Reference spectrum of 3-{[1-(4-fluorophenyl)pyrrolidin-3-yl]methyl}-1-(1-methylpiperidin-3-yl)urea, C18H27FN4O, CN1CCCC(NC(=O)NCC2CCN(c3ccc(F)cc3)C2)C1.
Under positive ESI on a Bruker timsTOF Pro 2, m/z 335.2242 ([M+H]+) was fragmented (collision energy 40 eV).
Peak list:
S > 30 %: m/z 98.097,141.103
M 5–30 %: m/z 70.065,115.124,176.088,178.103,221.109
W ≤ 5 %: m/z 124.056,195.129
Collision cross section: 176.5
